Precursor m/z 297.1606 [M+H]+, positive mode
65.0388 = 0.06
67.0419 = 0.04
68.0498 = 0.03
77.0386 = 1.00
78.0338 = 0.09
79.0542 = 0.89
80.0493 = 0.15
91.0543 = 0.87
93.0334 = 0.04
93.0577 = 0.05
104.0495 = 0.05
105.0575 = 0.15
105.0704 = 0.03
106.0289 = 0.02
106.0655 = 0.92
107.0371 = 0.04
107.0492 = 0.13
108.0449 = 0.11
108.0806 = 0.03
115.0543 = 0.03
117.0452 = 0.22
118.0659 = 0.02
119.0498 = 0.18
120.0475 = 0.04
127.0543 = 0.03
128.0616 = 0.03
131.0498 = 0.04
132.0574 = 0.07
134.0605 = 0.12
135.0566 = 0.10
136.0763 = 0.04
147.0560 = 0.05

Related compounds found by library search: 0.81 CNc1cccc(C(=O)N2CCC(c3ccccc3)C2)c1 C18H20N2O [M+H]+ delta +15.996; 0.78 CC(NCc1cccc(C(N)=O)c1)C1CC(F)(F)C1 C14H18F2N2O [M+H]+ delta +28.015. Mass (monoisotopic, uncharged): 296.1525. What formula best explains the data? C18H20N2O2. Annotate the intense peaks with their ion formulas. 106.0655 C7H8N+, 79.0542 C6H7+, 77.0386 C6H5+. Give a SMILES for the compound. O=C(c1cc[nH]c1C1CC1)N1CCC(Oc2ccccc2)C1. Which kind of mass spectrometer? Bruker timsTOF Pro 2. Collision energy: 60 eV. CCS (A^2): 171.7.
